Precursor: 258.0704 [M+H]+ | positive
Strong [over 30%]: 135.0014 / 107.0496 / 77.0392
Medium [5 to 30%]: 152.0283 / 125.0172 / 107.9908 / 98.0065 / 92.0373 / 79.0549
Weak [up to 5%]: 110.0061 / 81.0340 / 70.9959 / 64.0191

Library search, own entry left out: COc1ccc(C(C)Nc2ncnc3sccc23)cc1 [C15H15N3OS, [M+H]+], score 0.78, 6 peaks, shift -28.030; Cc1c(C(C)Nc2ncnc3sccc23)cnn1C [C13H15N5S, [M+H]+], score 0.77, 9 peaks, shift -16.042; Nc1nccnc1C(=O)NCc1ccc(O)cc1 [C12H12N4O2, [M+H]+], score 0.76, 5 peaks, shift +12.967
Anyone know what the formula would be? C13H11N3OS
Write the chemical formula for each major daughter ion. 135.0014 C6H3N2S+, 125.0172 C5H5N2S+, 107.0496 C7H7O+, 79.0549 C6H7+, 77.0392 C6H5+
Annotation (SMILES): NCc1ccc(Oc2ncnc3ccsc23)cc1
Compound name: 1-(4-{thieno[3,2-d]pyrimidin-4-yloxy}phenyl)methanamine
Which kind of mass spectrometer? Bruker timsTOF Pro 2
Energy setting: 60 eV
Collision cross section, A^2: 160.6
